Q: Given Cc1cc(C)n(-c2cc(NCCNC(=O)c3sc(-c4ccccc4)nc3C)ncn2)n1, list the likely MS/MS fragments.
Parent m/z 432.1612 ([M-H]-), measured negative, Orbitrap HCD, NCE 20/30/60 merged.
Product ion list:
m/z 432.160 I 16 label C22H22N7OS-
m/z 257.115 I 100 label C12H13N6O-
m/z 188.093 I 3 label C9H10N5-
m/z 174.038 I 18 label C10H8NS-
m/z 70.995 I 56
m/z 41.998 I 42 label CNO-
